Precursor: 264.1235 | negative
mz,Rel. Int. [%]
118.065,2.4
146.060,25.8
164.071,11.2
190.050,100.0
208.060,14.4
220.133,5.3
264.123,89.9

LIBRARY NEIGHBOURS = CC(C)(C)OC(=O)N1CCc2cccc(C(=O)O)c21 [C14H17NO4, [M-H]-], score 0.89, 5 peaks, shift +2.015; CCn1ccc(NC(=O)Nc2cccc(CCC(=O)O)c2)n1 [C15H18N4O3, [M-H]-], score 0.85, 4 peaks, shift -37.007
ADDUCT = [M-H]-
NEUTRAL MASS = 265.1314
FORMULA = C14H19NO4
NEUTRAL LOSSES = CO2 (carbon dioxide) to 220.133; C4H8 (butene) to 208.060; C5H8O2 (a Boc group, as isobutene + CO2) to 164.071
GROUPS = carboxylic acid; carbamate; benzene ring
NAME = (S)-3-(1-TERT-BUTOXYCARBONYLAMINO-ETHYL)-BENZOIC ACID
SMILES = CC(NC(=O)OC(C)(C)C)c1cccc(C(=O)O)c1
INSTRUMENT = Orbitrap ID-X
COLLISION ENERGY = NCE 20
